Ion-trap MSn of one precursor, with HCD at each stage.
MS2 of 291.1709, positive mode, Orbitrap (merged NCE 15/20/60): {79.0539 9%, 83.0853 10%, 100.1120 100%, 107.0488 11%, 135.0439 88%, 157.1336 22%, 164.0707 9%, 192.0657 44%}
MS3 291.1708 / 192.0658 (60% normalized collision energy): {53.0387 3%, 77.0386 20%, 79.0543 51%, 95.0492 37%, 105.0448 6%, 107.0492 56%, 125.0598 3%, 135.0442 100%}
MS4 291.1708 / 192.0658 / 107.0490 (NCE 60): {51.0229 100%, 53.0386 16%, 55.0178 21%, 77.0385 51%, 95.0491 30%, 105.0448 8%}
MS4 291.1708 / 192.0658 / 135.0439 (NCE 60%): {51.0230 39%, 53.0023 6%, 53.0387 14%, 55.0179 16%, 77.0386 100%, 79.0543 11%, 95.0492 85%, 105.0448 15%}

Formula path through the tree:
C16H23N2O3+, minus C6H13N gives C10H10NO3+, minus C3H3NO2 gives C7H7O+
C16H23N2O3+, minus C6H13N gives C10H10NO3+, minus C2H3NO gives C8H7O2+
{"adduct": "[M+H]+", "formula": "C16H22N2O3", "smiles": "C1CCC(NC(=O)CNC(=O)c2cc(C)ccc2O)CC1"}
